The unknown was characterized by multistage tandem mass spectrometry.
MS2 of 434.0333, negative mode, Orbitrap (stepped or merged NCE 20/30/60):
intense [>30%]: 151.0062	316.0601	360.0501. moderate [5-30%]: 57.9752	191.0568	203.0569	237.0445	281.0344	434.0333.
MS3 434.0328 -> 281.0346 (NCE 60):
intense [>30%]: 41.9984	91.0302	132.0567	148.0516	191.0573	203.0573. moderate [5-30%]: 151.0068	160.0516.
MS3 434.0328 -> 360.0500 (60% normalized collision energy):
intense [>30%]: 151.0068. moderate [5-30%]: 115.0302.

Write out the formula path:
C17H13ClN5O5S- -(C7H4ClNO)-> C10H9N4O4S-
{"adduct": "[M-H]-", "formula": "C17H14ClN5O5S", "smiles": "O=C(O)CCc1nc2c(=O)[nH]c(SCC(=O)Nc3cccc(Cl)c3)nc2[nH]c1=O"}
